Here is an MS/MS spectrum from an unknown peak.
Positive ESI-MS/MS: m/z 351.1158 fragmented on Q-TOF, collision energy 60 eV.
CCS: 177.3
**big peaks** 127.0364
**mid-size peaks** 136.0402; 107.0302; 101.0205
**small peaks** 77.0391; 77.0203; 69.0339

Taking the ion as [M+H]+, the neutral mass is 351.1158 - 1.0073 = 350.1085 Da.
Mass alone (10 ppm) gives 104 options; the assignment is C17H16F2N2O4, error +2.0 ppm, RDBE 10.
Breaking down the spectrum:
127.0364 C7H5F2+, loss of C10H12N2O4
77.0391 C6H5+, loss of C11H12F2N2O4; phenyl
Give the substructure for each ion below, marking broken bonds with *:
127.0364 *Cc1cccc(F)c1F
Record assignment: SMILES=O=C(O)CCN(Cc1cccc(F)c1F)C(=O)c1cc(C2CC2)on1; formula=C17H16F2N2O4
